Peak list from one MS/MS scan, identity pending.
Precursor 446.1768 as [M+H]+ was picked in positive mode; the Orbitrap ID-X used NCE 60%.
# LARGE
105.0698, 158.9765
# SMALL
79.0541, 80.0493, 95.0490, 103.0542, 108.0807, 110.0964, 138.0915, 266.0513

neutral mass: 445.1688
formula: C24H29Cl2N3O
smiles: c1cc(CNC(=O)N2CCCC3(CCN(Cc4ccc(Cl)c(Cl)c4)C3)C2)ccc1C
